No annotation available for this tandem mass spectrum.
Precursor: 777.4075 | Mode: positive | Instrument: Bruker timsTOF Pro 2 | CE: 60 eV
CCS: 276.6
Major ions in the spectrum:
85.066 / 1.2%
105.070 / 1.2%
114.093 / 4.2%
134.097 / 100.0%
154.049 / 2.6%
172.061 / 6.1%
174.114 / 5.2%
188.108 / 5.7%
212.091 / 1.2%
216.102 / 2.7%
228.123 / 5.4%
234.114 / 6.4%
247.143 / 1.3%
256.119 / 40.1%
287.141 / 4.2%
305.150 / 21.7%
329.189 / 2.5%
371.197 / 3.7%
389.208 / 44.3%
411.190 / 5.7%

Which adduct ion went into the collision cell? [2M+H]+
Formula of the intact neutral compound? C21H28N2O5
Inferred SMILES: Cc1cccc(N2CC(C(=O)N(CCC(=O)O)C3CCOCC3)CC2=O)c1C
Chemical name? 3-{1-[1-(2,3-dimethylphenyl)-5-oxopyrrolidin-3-yl]-N-(oxan-4-yl)formamido}propanoic acid
